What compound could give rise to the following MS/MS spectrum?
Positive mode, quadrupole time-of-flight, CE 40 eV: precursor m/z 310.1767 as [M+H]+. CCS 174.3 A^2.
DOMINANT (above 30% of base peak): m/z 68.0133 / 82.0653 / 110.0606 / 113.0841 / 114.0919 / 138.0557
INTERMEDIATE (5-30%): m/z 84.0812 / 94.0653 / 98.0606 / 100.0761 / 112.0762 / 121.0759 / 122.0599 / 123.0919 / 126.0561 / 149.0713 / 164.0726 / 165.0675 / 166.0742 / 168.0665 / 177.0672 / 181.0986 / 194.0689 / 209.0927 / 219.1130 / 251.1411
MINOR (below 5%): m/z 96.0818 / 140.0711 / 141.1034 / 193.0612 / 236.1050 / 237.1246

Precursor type [M+H]+; M(neutral) = 310.1767 - 1.0073 = 309.1694 Da.
A 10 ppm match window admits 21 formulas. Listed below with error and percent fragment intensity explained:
C15H23N3O4 +1.8 ppm, 100%
C13H25F2N3OS +2.5 ppm, 75%
C9H24N7O3P +5.2 ppm, 72%
C13H20FN7O -6.2 ppm, 86%
C14H26F2NO2P +8.1 ppm, 71%
m/z 165.0675 unexplained by C13H20FN7O; explained by C15H23N3O4 as C8H9N2O2+.
Note: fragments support C15H23N3O4 best. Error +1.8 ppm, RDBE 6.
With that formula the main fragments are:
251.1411 C13H19N2O3+, loss of C2H5NO
168.0665 C8H10NO3+, loss of C7H14N2O
138.0557 C7H8NO2+, loss of C8H16N2O2
114.0919 C6H12NO+, loss of C9H12N2O3
113.0841 C6H11NO+, loss of C9H13N2O3
110.0606 C6H8NO+, loss of C9H16N2O3
98.0606 C5H8NO+, loss of C10H16N2O3
82.0653 C5H8N+, loss of C10H16N2O4
68.0133 C3H2NO+, loss of C12H22N2O3
This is 2-(methoxymethyl)-N-methyl-1-[3-(propan-2-yl)-1,2-oxazole-5-carbonyl]pyrrolidine-2-carboxamide (C15H23N3O4): CNC(=O)C1(COC)CCCN1C(=O)c1cc(C(C)C)no1
